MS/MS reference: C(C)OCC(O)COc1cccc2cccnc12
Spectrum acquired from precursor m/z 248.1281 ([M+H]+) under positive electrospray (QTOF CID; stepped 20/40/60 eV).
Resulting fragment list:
strong (>30%): 146.0610 [C9H8NO+] 248.1288 [C14H18NO3+]
medium (5-30%): 101.0393 117.0582 [C8H7N+] 118.0657 [C8H8N+] 128.0502 [C9H6N+] 145.0534 [C9H7NO+] 156.0815 [C11H10N+] 158.0610 [C10H8NO+] 184.0768 [C12H10NO+] 202.0875 [C12H12NO2+] 230.1189 [C14H16NO2+]
weak (<5%): 85.0659 [C5H9O+] 91.0552 103.0763 [C5H11O2+] 154.0666 [C11H8N+]
